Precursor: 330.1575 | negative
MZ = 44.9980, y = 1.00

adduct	[M+HCOO]-
formula	C15H19N5O
groups	nitrile; urea; pyridine; piperidine
smiles	N#Cc1ccc(N2CCC(NC(=O)NC3CC3)CC2)nc1
instrument	Orbitrap ID-X
collision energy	60% (normalized)
